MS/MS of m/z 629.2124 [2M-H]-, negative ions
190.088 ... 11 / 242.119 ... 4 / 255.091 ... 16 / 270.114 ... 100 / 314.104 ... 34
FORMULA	C17H17NO5
NAME	5-{[(2,2-dimethyl-2,3-dihydro-1-benzofuran-6-yl)formamido]methyl}furan-2-carboxylic acid
SMILES	CC1(C)Cc2ccc(C(=O)NCc3ccc(C(=O)O)o3)cc2O1
INSTRUMENT	Bruker timsTOF Pro 2
COLLISION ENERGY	40 eV
CCS	250.0
